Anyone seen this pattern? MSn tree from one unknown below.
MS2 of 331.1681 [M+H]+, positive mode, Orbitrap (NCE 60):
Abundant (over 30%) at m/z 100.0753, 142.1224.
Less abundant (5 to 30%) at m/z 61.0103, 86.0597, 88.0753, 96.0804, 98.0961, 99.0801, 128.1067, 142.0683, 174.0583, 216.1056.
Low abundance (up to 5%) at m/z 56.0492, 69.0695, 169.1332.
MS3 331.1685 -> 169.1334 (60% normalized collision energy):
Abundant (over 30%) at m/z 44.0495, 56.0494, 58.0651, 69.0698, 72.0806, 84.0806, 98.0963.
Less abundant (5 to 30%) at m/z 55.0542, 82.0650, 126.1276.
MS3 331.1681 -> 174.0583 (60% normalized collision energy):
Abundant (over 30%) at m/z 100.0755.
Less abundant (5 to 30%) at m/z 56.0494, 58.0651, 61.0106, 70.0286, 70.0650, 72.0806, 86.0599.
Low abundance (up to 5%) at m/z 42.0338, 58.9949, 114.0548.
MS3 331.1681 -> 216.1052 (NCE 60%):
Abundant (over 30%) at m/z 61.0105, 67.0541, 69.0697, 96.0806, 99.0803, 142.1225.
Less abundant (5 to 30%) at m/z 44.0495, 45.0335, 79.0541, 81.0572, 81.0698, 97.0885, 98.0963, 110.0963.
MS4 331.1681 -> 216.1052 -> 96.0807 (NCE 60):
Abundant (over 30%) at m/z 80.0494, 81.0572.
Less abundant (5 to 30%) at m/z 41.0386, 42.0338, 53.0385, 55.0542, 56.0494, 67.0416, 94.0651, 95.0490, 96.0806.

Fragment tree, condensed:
C15H27N2O4S+ -(C8H15NO2)-> C7H12NO2S+
C15H27N2O4S+ -(C5H9NO2)-> C10H18NO2S+ -(C4H8O2S)-> C6H10N+
Question: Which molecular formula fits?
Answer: C15H26N2O4S
Question: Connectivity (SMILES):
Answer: COC1CN(C(=O)CSCC(=O)N2CCOCC2)CCC1C
